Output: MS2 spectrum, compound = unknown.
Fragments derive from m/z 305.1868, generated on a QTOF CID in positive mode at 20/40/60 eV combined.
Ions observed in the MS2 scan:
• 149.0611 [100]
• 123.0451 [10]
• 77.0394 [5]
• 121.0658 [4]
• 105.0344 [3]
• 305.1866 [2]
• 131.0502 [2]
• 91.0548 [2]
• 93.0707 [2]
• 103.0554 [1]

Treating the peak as [M+H]+ leaves a neutral of 305.1868 - 1.0073 = 304.1795 Da.
Exam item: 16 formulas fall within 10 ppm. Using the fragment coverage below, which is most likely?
C10H24N8OS +0.5 ppm, 10%
C17H24N2O3 +2.7 ppm, 100%
C12H25ClN6O +5.5 ppm, 79%
C11H25N6O2P +6.1 ppm, 18%
C10H21FN8O2 +7.8 ppm, 17%
In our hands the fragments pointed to C17H24N2O3: +2.7 ppm, RDBE 7.
Fragment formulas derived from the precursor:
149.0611 C9H9O2+, loss of C8H16N2O
123.0451 C7H7O2+, loss of C10H18N2O
121.0658 C8H9O+, loss of C9H16N2O2
105.0344 C7H5O+, loss of C10H20N2O2
77.0394 C6H5+, loss of C11H20N2O3; phenyl
Annotation: c1cc2c(cc1CNCC1CN(C3CC3)CCO1)OCCO2, C17H24N2O3
